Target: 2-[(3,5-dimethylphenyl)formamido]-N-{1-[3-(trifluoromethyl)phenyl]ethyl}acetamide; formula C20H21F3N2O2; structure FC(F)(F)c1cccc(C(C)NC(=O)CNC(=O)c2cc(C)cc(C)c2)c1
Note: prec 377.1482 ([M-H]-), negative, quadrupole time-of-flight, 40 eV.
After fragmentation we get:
377.147 (30, C20H20F3N2O2-), 271.067 (5), 214.046 (5), 205.098 (4, C11H13N2O2-), 199.025 (15, C9H4F3NO-), 188.072 (48, C11H10NO2-), 162.093 (38, C10H12NO-), 148.076 (44, C9H10NO-), 145.027 (100, C7H4F3-), 144.085 (10), 144.081 (7, C10H10N-), 105.072 (13, C8H9-)
